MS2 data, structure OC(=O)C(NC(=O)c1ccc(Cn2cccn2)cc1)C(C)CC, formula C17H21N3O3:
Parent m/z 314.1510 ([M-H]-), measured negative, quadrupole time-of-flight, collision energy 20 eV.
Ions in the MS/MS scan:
strong (>30%): 157.0780 270.1615 314.1521
medium (5-30%): 202.1239
weak (<5%): 67.0310
